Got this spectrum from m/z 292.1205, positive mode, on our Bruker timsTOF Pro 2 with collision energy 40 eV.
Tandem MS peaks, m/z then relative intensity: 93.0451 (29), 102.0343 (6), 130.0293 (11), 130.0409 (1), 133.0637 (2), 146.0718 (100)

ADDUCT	[M+H]+
FORMULA	C16H13N5O
GROUPS	amide, nitrile, benzene ring, pyridine
SMILES	N#Cc1cccc(C(=O)NCCc2nnc3ccccn23)c1
NAME	3-cyano-N-(2-{[1,2,4]triazolo[4,3-a]pyridin-3-yl}ethyl)benzamide
